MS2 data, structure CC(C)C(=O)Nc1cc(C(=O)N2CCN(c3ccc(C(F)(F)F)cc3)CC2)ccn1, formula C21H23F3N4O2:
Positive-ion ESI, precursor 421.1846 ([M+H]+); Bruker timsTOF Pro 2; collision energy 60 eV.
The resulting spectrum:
<peaks>
[93.0453, 27]
[94.0527, 10]
[95.0609, 15]
[119.0609, 8]
[121.0402, 62]
[124.0197, 20]
[136.0879, 15]
[147.0559, 9]
[163.0875, 12]
[164.0835, 23]
[168.0628, 15]
[173.0717, 13]
[190.0981, 91]
[191.0822, 26]
[193.0779, 28]
[200.0717, 8]
[260.1401, 13]
[263.1300, 12]
[311.1311, 100]
[331.1369, 26]
</peaks>
Ion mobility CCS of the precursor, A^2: 190.1
